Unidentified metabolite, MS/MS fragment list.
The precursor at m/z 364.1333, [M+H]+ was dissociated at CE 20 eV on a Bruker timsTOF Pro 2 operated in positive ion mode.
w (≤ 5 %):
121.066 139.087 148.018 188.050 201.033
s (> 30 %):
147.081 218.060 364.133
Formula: C17H21N3O4S
Smiles: COc1cccc2c1CCC2NS(=O)(=O)c1cnn(C2CCOC2)c1
